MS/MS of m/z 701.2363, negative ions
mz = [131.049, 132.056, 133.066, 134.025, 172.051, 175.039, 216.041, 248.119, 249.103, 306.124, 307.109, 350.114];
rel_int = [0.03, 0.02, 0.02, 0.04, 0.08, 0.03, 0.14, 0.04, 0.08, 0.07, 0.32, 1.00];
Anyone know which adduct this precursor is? [2M-H]-
What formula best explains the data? C19H17N3O4
Annotated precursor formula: C38H33N6O8-
Fragment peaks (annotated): 350.114 C19H16N3O4-; 306.124 C18H16N3O2-; 216.041 C10H6N3O3-; 172.051 C9H6N3O-; 131.049 C9H7O-
In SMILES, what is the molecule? O=C(COc1ccc2c(c1)CCC2)Nc1cccc(-c2noc(=O)[nH]2)c1
MS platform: Bruker timsTOF Pro 2
CE: 60 eV
CCS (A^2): 256.3
